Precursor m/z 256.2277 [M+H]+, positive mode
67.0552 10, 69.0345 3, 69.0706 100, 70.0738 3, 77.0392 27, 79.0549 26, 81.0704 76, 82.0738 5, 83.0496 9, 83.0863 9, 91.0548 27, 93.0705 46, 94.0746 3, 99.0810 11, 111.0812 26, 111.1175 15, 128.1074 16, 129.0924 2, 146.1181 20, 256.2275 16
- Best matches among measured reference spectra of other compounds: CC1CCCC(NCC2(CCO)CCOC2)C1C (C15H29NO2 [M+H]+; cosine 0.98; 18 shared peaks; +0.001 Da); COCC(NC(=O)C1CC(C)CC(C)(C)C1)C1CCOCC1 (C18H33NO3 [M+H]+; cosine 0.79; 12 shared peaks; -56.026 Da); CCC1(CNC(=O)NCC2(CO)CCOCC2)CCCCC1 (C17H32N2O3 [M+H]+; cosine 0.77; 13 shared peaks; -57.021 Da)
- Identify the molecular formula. C15H29NO2
- Write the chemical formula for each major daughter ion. 93.0705 C7H9+; 81.0704 C6H9+; 69.0706 C5H9+
- Structure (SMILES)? CC1CCC(NCC2(CCO)CCOC2)CC1C
- Instrument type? Bruker timsTOF Pro 2
- Which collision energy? 40 eV
- CCS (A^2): 167.0
